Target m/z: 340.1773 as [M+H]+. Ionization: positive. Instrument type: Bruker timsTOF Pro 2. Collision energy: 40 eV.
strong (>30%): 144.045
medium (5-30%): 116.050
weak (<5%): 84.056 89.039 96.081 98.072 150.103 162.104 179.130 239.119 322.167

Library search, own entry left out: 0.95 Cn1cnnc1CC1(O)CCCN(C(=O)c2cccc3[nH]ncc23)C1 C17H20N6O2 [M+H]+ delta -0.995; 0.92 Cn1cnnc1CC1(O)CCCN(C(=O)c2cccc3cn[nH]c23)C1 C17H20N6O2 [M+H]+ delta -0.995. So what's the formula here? C18H21N5O2. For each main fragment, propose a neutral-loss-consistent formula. 144.045 C9H6NO+, 116.050 C8H6N+, 96.081 C6H10N+. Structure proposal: Cc1cc(C#N)ccc1C(=O)N1CCCC(O)(Cc2nncn2C)C1.
